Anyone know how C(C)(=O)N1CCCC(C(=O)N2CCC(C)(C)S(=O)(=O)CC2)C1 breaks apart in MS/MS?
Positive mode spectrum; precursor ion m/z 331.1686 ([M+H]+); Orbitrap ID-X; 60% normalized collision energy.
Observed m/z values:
S (over 30%): 145.0766 119.0608 [C7H7N2+] 112.0752 84.0803. M (5 to 30%): 126.0908 69.0695 [C5H9+]. W (up to 5%): 110.0604 [C6H8NO+] 56.0492 [C3H6N+].
